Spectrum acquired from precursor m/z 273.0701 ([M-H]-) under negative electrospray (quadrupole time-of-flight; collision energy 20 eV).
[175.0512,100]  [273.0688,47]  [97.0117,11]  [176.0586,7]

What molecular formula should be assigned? C14H14N2O2S. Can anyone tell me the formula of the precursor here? C14H13N2O2S-. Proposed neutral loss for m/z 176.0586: C5H5S. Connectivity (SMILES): CC(=O)Nc1cccc(NC(=O)c2sccc2C)c1.
